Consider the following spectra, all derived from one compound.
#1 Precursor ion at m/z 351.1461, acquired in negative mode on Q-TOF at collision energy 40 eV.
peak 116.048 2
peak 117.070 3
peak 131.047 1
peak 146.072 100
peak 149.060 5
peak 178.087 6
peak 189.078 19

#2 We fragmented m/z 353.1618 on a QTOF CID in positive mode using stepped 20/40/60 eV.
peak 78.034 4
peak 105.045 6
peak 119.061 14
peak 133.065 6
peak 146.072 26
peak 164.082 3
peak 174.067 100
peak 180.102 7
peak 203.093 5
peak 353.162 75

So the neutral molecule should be 352.1534 from 351.1461 as [M-H]-; 352.1545 from 353.1618 as [M+H]+.
1. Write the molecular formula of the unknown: C19H20N4O3
2. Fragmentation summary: from the [M-H]- precursor, 189.078 C9H9N4O-; 178.087 C10H12NO2-; 149.060 C9H9O2-; 146.072 C8H8N3-; 117.070 C9H9-
3. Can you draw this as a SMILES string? Cc1cc2ncc(C(=O)NCC(Cc3ccccc3)C(=O)O)c(C)n2n1
